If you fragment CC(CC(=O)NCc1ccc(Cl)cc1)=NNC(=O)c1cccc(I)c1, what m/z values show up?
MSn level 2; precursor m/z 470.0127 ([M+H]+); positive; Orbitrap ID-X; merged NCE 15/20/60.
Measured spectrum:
**+++ (>30%)** 328.978	230.930	125.014	142.041
**++ (5-30%)** 220.944	94.040	56.049
**+ (<5%)** 222.079	470.011	302.999	286.967
